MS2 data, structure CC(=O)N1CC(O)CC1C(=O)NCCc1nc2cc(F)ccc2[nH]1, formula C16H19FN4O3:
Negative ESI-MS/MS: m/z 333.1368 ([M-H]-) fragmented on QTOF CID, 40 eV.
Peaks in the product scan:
strong (>30%): 149.0521 [C8H6FN2-] 161.0537 [C9H6FN2-] 178.0797 [C9H9FN3-] 291.1275 [C14H16FN4O2-]
medium (5-30%): 129.0685 [C5H9N2O2-] 333.1327
Ion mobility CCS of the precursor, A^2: 196.2
